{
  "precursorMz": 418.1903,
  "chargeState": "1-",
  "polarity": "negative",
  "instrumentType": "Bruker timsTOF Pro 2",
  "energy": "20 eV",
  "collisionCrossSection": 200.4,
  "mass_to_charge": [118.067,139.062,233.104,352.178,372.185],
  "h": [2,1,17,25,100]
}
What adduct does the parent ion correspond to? [M+HCOO]-. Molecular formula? C19H24FN5O2. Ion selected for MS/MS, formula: C20H25FN5O4-. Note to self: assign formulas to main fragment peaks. 372.185 C19H23FN5O2-, 352.178 C19H22N5O2-, 233.104 C11H13N4O2-. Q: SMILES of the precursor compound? CC(C(=O)N1CCC(C(=O)NCCc2ccccc2F)CC1)n1cncn1.
